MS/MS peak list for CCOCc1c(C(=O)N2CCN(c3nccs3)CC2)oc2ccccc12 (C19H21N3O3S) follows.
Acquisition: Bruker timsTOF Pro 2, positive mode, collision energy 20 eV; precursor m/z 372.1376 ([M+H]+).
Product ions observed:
Product m/z	abundance	Ion
326.096	1.00
159.045	0.22
194.039	0.17
328.094	0.08
370.122	0.04
166.044	0.03	C7H8N3S+
372.134	0.03	C19H22N3O3S+
Ion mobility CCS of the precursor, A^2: 186.1
